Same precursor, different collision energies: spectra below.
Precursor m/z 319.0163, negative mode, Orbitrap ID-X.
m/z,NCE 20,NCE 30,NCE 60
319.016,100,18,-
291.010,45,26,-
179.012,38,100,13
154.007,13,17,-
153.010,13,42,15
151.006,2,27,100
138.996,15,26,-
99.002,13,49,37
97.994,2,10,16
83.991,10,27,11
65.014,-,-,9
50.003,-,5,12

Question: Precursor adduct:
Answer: [M-H]-
Question: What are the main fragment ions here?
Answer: 179.012 C7H4ClN4-, 99.002 C3H3N2S-, 83.991 C3H2NS-
Question: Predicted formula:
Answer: C12H9ClN6OS
Question: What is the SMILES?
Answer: O=C(Cn1nnnc1-c1ccc(Cl)cc1)Nc1nccs1
